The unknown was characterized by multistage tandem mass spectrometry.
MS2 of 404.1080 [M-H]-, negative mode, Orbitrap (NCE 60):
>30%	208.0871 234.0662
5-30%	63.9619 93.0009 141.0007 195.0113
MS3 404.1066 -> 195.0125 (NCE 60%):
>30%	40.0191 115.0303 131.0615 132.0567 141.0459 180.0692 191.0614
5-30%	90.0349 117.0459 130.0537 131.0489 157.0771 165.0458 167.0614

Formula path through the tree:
C22H18N3O3S- -(C13H11N3)-> C9H7O3S-
- Formula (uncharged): C22H19N3O3S
- Give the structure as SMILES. CCS(=O)(=O)c1ccccc1C(=O)Nc1ccccc1-c1nc2ccccc2[nH]1
